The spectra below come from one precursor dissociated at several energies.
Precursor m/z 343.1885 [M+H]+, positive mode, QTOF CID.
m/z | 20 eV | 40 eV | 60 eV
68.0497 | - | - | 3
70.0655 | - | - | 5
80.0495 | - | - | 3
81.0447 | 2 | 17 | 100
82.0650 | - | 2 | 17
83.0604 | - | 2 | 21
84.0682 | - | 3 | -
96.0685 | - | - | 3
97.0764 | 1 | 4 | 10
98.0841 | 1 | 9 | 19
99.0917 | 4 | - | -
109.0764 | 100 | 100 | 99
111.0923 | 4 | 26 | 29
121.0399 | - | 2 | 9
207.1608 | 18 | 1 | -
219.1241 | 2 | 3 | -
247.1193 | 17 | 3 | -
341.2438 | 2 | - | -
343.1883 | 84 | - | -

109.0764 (C6H9N2+) dominates at low energy and 81.0447 (C4H5N2+) at high energy.
{"fragments": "247.1193 C12H15N4O2+, 207.1608 C11H19N4+, 111.0923 C6H11N2+, 109.0764 C6H9N2+, 98.0841 C5H10N2+, 97.0764 C5H9N2+, 83.0604 C4H7N2+, 82.0650 C5H8N+", "formula": "C17H22N6O2", "smiles": "CCn1ccnc1CN1CCN(Cc2nc(-c3ccco3)no2)CC1"}
